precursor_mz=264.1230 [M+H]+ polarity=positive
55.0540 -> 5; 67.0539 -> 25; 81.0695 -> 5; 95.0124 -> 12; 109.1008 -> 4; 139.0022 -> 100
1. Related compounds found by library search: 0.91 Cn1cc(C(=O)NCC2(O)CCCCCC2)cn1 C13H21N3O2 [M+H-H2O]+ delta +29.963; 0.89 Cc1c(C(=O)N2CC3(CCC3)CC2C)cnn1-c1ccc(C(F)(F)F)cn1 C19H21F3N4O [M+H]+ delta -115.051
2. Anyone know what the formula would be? C14H17NO4
3. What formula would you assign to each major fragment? 139.0022 C6H3O4+; 95.0124 C5H3O2+; 81.0695 C6H9+; 67.0539 C5H7+; 55.0540 C4H7+
4. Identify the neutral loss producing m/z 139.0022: C8H15N
5. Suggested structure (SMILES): O=C(O)c1ccc(C(=O)N2CC3CCCCC3C2)o1
6. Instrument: Orbitrap ID-X
7. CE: NCE 60%
